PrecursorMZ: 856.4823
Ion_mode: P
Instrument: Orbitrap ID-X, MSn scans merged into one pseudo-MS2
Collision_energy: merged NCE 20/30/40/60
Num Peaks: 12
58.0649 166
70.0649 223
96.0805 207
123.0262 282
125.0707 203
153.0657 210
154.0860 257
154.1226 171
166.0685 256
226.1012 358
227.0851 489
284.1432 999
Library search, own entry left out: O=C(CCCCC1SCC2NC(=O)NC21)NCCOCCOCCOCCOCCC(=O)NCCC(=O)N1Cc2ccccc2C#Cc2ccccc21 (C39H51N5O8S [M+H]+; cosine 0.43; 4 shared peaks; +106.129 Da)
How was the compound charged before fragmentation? [M+H]+
What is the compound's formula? C36H65N13O9S
Structure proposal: [N-]=[N+]=NCC(=O)NC(CCCN=C(N)N)C(=O)NCC(=O)NCCCCCC(=O)NCCCOCCOCCOCCCNC(=O)CCCCC1SCC2NC(=O)NC21
